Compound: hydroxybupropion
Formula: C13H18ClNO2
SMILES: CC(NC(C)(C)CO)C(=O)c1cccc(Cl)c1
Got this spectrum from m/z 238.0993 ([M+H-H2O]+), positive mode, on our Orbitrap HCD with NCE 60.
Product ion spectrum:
MAJOR | 166.042 [C9H9ClN+] 139.031 [C8H8Cl+] 132.081 [C9H10N+] 131.073 [C9H9N+] 130.065 [C9H8N+] 103.054 [C8H7+] 55.054 [C4H7+]
MODERATE | 167.050 150.023 [C9H7Cl+] 115.054 [C9H7+] 71.073 [C4H9N+] 56.049 [C3H6N+]
